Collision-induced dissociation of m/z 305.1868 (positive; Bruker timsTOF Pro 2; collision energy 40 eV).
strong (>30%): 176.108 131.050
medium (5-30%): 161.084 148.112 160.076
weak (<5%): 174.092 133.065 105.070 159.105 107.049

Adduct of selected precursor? [M+H]+
Mass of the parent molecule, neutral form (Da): 304.1787
Ion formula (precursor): C17H25N2O3+
What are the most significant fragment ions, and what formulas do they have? 176.108 C11H14NO+, 161.084 C10H11NO+, 131.050 C9H7O+
What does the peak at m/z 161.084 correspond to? C10H11NO+
Interpret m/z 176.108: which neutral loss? C6H11NO2
Assigned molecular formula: C17H24N2O3
How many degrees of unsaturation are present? 7
Predicted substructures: amide; alcohol; tertiary amine; benzene ring; piperidine
Any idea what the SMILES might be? C1c2ccccc2OCC1(C(=O)N1CCCC(O)C1)N(C)C
